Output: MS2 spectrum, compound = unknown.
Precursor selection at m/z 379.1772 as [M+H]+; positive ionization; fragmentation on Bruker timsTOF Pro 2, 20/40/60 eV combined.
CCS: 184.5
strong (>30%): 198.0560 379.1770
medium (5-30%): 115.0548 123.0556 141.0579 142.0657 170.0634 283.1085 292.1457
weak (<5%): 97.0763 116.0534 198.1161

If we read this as [M+H]+, the neutral should be 379.1772 - 1.0073 = 378.1699 Da.
Within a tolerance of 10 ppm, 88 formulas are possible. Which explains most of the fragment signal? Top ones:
C14H22N10OS +0.1 ppm, 94%
C12H24FN8O3P +1.6 ppm, 88%
C21H22N4O3 +1.9 ppm, 95%
C11H20F2N10O3 +3.0 ppm, 92%
C16H23ClN8O +4.2 ppm, 95%
Coverage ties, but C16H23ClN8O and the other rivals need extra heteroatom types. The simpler C21H22N4O3 is right (+1.9 ppm; RDBE 13).
Fragment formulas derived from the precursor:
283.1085 C16H15N2O3+, loss of C5H8N2
198.0560 C12H8NO2+, loss of C9H15N3O
142.0657 C10H8N+, loss of C11H15N3O3
141.0579 C10H7N+, loss of C11H16N3O3
123.0556 C6H7N2O+, loss of C15H16N2O2
Proposed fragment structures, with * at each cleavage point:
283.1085 *C1CN(C(=O)c2ccc(Oc3cccnc3)cc2)CCO1
198.0560 *C(=O)c1ccc(Oc2cccnc2)cc1
123.0556 *OC(*)c1cnn(CC)c1
Final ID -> CCn1cc(C2CN(C(=O)c3ccc(Oc4cccnc4)cc3)CCO2)cn1 | C21H22N4O3
